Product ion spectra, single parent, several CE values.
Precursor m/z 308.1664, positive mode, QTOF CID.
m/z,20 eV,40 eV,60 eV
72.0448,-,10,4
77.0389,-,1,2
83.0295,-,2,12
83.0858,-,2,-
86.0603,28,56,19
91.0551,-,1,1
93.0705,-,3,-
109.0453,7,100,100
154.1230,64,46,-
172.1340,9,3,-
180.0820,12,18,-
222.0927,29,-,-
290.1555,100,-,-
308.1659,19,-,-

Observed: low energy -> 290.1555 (C17H21FNO2+) base peak; high energy -> 109.0453 (C7H6F+) base peak.
adduct	[M+H]+
fragments	290.1555 C17H21FNO2+, 222.0927 C12H13FNO2+, 180.0820 C10H11FNO+, 154.1230 C9H16NO+, 109.0453 C7H6F+, 86.0603 C4H8NO+, 72.0448 C3H6NO+
formula	C17H22FNO3
smiles	O=C(Cc1ccc(F)cc1)N1CCOCC1C1CCCC1O
